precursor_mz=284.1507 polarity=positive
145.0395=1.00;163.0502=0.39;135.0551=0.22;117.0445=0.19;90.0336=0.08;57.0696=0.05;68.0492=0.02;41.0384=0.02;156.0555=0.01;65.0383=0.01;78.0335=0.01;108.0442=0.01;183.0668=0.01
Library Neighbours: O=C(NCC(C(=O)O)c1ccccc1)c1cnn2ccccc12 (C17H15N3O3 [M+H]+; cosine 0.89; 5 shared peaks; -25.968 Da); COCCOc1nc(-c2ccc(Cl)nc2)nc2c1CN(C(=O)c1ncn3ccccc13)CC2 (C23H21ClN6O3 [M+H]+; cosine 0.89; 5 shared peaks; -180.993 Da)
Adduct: [M+H]+
Candidate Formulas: C15H17N5O (+0.4 ppm), C7H19ClFN9 (-0.6 ppm), C11H22FNO6 (+1.1 ppm), C12H18FN5O2 (-3.6 ppm); 7 CHNOPSFCl formulas within 5 ppm
Formula: C15H17N5O
Fragments: 145.0395 C8H5N2O+, 135.0551 C7H7N2O+, 117.0445 C7H5N2+
Groups: amide; pyridine; imidazole; pyrazole
Smiles: CC(C)Cn1cc(NC(=O)c2ncn3ccccc23)cn1
Instrument: Orbitrap ID-X
Collision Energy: NCE 60
